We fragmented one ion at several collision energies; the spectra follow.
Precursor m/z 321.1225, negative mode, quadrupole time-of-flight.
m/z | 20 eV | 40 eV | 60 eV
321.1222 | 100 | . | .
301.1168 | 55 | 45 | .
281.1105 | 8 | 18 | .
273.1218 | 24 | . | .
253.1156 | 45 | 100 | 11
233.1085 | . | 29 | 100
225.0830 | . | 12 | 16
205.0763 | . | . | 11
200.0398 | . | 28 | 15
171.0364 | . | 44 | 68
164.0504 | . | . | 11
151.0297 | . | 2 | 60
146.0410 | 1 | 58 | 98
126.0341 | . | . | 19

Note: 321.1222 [C17H16F3N2O-] is the top peak at low CE, replaced by 233.1085 [C16H13N2-] once the energy is high.
Question: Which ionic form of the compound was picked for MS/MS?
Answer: [M-H]-
Question: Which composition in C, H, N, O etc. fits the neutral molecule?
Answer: C17H17F3N2O
Question: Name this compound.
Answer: N-[1-(difluoromethyl)cyclohexyl]-8-fluoroquinoline-3-carboxamide
Question: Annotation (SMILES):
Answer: O=C(NC1(C(F)F)CCCCC1)c1cnc2c(F)cccc2c1
